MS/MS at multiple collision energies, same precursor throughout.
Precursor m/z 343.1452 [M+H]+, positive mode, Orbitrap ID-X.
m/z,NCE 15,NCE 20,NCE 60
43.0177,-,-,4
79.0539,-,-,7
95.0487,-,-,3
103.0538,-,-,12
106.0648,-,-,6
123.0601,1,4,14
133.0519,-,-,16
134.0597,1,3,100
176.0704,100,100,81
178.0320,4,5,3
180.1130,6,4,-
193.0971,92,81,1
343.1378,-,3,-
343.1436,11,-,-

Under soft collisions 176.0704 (C10H10NO2+) leads; under hard collisions 134.0597 (C8H8NO+) leads.
{"fragments": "193.0971 C10H13N2O2+, 176.0704 C10H10NO2+, 134.0597 C8H8NO+, 133.0519 C8H7NO+, 123.0601 C8H8F+, 103.0538 C8H7+", "formula": "C19H19FN2O3", "smiles": "Cc1noc(C)c1-c1ccc(CNC(=O)CCc2ccccc2F)o1"}
